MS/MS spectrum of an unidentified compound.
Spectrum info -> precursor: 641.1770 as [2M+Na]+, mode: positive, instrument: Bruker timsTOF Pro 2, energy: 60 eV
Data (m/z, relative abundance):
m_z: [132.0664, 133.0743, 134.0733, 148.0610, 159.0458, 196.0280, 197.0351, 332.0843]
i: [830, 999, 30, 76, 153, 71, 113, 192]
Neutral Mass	309.0947
Fragments	197.0351 C6H10N2NaO2S+; 133.0743 C6H10N2Na+
Formula	C14H16FN3O2S
Smiles	C(C)(C)n1cnc(S(=O)(=O)N2CCc3cccc(F)c32)c1
